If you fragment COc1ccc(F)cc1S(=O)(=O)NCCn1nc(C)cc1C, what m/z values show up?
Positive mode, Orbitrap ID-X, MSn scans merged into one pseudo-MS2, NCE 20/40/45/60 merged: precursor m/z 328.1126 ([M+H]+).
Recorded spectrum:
# above 30% of base peak
97.045 [C6H6F+]; 97.076 [C5H9N2+]; 328.113 [C14H19FN3O3S+]
# 5-30%
51.023; 75.023 [C6H3+]; 77.038 [C6H5+]; 83.029 [C5H4F+]; 95.049; 109.076 [C6H9N2+]; 113.040 [C6H6FO+]; 123.035; 141.034; 158.991 [C6H4FO2S+]; 189.002 [C7H6FO3S+]; 207.012; 232.044 [C9H11FNO3S+]
